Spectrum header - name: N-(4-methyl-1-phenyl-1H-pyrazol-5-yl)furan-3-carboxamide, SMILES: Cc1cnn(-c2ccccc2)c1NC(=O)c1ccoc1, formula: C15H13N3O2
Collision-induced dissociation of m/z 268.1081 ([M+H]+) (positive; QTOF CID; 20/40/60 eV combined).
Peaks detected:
95.013 | 70
130.066 | 6
132.070 | 3
174.104 | 14
200.083 | 3
268.109 | 100
